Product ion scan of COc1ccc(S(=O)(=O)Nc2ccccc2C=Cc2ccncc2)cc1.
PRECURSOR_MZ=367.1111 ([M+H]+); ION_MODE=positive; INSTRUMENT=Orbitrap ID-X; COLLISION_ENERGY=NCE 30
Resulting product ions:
79.0417 58 C5H5N+
195.0921 999 C13H11N2+
196.0999 919
367.1118 157 C20H19N2O3S+
